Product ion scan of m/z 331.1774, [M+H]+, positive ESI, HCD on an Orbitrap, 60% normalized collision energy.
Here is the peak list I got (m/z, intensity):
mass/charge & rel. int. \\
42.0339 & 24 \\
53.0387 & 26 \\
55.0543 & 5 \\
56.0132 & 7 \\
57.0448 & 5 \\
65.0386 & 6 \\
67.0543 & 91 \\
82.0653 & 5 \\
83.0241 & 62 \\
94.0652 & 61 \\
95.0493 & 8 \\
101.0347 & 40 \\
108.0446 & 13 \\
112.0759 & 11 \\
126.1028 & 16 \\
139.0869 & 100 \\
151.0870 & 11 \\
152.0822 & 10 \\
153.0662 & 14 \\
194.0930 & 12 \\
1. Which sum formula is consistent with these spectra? C17H22N4O3
2. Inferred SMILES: CCOc1ccc(NC(=O)N2CCCC(c3nnc(C)o3)C2)cc1
